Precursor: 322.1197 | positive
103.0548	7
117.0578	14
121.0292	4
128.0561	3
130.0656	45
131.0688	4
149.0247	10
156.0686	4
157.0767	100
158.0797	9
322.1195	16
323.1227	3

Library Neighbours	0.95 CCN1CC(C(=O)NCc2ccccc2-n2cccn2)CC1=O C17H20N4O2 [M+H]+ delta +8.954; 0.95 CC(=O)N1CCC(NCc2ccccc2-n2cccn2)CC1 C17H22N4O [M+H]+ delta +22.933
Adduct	[M+H]+
Formula	C18H15N3O3
Smiles	O=C(O)c1ccc(C(=O)NCc2ccccc2-n2cccn2)cc1
Instrument	Bruker timsTOF Pro 2
Collision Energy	stepped 20/40/60 eV
